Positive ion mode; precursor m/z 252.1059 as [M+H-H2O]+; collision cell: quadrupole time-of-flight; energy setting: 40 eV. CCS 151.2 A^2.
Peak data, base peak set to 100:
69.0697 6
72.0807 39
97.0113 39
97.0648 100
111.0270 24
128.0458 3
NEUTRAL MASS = 269.1086
FORMULA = C13H19NO3S
GROUPS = carboxylic acid; amide; thiophene
SMILES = CCC(C)(CC(=O)O)NC(=O)CCc1ccsc1
NAME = 3-methyl-3-[3-(thiophen-3-yl)propanamido]pentanoic acid
